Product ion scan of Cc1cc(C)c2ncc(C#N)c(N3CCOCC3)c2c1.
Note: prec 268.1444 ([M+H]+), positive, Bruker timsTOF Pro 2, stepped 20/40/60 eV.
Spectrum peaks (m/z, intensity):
strong (>30%): 268.145 [C16H18N3O+]
medium (5-30%): 181.076 [C12H9N2+] 182.084 [C12H10N2+] 183.089 196.098 [C13H12N2+] 197.107 [C13H13N2+] 208.088 [C13H10N3+] 209.095 224.119 [C14H14N3+]
weak (<5%): 195.092 [C13H11N2+]
